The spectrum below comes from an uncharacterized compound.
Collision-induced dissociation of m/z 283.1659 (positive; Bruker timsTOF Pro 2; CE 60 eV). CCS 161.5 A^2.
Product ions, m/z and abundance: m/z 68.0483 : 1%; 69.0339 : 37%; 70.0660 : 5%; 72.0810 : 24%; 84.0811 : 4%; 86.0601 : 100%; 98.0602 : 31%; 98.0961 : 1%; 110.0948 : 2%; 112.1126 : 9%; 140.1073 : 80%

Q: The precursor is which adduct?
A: [M+H]+
Q: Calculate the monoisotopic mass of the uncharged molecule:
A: 282.1580
Q: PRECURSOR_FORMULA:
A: C14H23N2O4+
Q: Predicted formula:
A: C14H22N2O4
Q: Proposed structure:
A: CC(C)C(C(=O)N1CCC(C(=O)O)C1)N1CCCC1=O
